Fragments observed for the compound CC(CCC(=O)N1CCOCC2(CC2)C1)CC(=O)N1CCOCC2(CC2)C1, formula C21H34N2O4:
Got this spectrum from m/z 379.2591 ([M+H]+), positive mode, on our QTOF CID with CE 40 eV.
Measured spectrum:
over 30%: 128.107 [C7H14NO+], 168.102 [C9H14NO2+], 224.165 [C13H22NO2+], 252.160 [C14H22NO3+]
5 to 30%: 97.065 [C6H9O+], 110.097 [C7H12N+], 125.060 [C7H9O2+], 140.108 [C8H14NO+], 169.086 [C9H13O3+], 210.150 [C12H20NO2+]
up to 5%: 69.071 [C5H9+], 96.081 [C6H10N+], 100.076 [C5H10NO+], 124.076 [C7H10NO+], 126.092 [C7H12NO+], 186.113 [C9H16NO3+], 208.171 [C13H22NO+]
Ion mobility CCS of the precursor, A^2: 197.4
